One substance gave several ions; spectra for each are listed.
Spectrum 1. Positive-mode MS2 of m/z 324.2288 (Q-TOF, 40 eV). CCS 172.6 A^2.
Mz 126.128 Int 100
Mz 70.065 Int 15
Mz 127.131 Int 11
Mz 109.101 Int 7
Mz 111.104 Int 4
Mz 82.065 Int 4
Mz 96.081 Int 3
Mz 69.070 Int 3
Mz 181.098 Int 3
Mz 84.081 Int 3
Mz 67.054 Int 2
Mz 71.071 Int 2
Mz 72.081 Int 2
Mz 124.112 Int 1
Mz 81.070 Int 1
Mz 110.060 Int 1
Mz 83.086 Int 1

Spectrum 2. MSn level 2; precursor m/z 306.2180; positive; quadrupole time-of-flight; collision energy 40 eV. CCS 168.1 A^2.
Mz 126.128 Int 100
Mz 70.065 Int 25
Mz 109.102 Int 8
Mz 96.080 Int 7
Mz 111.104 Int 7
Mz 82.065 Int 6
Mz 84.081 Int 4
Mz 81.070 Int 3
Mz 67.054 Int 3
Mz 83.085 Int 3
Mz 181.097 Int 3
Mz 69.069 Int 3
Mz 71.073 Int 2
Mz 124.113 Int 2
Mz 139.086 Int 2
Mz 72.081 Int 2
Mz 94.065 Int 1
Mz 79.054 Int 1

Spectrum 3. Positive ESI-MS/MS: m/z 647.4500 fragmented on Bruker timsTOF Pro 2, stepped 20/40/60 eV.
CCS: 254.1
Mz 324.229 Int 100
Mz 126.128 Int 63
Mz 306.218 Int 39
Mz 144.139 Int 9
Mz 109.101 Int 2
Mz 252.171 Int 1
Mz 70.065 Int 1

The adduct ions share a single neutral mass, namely 323.2215 from 324.2288 as [M+H]+, 323.2213 from 306.2180 as [M+H-H2O]+, 323.2214 from 647.4500 as [2M+H]+.
FORMULA: C17H29N3O3
FRAGMENTS: from the [M+H]+ precursor, 126.128 C8H16N+; 111.104 C7H13N+; 109.101 C8H13+; 82.065 C5H8N+; 70.065 C4H8N+
SMILES: CC1(C)CN(C(=O)NCCCc2c(C)noc2C)CC(C)(C)O1
